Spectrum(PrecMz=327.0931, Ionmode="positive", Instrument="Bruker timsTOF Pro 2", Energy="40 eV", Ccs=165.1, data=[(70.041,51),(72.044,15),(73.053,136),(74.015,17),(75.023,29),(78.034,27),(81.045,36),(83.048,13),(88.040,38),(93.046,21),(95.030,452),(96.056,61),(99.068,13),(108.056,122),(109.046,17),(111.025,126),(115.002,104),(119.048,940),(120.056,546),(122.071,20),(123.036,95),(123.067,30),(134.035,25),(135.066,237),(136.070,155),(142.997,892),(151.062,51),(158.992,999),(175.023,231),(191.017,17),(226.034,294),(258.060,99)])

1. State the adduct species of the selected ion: [M+H]+
2. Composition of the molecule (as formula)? C13H15FN4O3S
3. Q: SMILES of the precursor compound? COC1CC(c2ncn[nH]2)N(S(=O)(=O)c2ccccc2F)C1
